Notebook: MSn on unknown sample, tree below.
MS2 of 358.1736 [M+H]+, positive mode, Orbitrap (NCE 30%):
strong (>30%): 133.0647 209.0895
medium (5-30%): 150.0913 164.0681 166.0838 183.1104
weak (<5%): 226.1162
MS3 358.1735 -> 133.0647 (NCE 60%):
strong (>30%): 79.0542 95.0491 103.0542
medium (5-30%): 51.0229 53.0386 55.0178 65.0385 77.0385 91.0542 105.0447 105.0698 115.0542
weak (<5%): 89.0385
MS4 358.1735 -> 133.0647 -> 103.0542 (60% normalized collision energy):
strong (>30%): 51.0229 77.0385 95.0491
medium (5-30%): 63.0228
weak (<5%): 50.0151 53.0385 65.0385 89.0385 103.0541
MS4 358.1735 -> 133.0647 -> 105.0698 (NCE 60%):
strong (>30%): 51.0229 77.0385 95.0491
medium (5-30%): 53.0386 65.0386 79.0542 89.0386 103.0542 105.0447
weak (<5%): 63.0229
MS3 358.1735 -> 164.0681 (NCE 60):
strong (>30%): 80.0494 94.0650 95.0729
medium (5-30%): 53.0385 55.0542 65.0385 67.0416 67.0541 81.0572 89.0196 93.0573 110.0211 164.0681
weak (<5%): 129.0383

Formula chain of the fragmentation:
C17H23F3N3O2+ -(C8H14F3N3O)-> C9H9O+ -(CH2O)-> C8H7+
C17H23F3N3O2+ -(C8H14F3N3O)-> C9H9O+ -(CO)-> C8H9+
C17H23F3N3O2+ -(C10H14N2O2)-> C7H9F3N+
Q: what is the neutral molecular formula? C17H22F3N3O2
What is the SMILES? O=C(NCC1CCN(CC(F)(F)F)C1)NC1c2ccccc2CC1O
